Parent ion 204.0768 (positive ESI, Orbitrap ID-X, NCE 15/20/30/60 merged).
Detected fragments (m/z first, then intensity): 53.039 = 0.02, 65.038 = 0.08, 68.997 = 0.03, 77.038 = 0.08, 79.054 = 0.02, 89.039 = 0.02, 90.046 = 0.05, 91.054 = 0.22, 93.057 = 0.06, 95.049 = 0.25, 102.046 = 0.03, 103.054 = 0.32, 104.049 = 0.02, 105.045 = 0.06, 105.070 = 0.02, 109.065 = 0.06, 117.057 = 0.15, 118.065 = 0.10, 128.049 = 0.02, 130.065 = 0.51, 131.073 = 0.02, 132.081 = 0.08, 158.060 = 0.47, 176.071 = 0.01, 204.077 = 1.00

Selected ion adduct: [M+H]+. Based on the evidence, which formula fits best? C10H9N3O2. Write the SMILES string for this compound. Cc1cccc(-n2cc(C(=O)O)nn2)c1.
